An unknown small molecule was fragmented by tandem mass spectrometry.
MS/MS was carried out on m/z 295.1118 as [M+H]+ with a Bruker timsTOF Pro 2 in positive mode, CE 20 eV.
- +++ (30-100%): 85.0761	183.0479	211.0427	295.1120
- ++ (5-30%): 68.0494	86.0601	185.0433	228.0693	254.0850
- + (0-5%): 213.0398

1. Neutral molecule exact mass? 294.1038
2. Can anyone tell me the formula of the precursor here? C14H19N2O3S+
3. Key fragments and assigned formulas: 211.0427 C10H11O3S+; 183.0479 C9H11O2S+; 85.0761 C4H9N2+
4. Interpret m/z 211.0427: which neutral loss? C4H8N2
5. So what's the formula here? C14H18N2O3S
6. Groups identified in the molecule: amide; nitrile; benzene ring
7. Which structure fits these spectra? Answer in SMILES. CCS(=O)(=O)c1cccc(CC(=O)NC(C)CC#N)c1
